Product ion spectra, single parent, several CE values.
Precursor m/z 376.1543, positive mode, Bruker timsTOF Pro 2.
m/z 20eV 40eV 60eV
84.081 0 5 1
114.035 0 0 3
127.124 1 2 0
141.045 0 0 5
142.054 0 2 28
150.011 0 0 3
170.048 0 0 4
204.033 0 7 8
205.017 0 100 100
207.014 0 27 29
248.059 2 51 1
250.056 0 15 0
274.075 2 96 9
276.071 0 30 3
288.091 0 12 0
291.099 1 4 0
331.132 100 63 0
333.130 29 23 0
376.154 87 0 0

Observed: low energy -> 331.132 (C17H20ClN4O+) base peak; high energy -> 205.017 (C10H6ClN2O+) base peak.
{"adduct": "[M+H]+", "formula": "C18H22ClN5O2", "smiles": "CC(C)(C(N)=O)N1CCN(C(=O)c2ccn(-c3cccc(Cl)c3)n2)CC1"}
